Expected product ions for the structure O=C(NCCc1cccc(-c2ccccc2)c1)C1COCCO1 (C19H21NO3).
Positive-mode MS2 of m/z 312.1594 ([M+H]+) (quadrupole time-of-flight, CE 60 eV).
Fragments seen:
**TALL** 165.0705, 166.0776
**MEDIUM** 87.0442, 103.0546, 141.0703, 152.0624, 153.0699, 178.0785, 179.0852
**SHORT** 77.0388, 115.0548, 181.1014
Collision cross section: 174.0
